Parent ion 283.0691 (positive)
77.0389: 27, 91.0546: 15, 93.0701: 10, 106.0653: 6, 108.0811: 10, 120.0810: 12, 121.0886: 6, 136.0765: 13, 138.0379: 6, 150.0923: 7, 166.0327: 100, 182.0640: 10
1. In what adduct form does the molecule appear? [M+H]+
2. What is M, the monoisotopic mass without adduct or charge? 282.0609
3. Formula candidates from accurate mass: C11H14N4OS2 (+3.3 ppm), C15H10N2O4 (-7.9 ppm), C8H15F4O4P (-9.2 ppm), C11H8F6N2 (+9.4 ppm); 46 CHNOPSFCl formulas within 10 ppm
4. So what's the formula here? C11H14N4OS2
5. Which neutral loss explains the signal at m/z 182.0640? C2H3N3S
6. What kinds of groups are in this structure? methoxy; thioether; pyridine
7. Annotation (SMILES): COc1c(C)cnc(CSc2nnc(N)s2)c1C
8. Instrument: Bruker timsTOF Pro 2
9. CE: 60 eV
10. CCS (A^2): 161.4
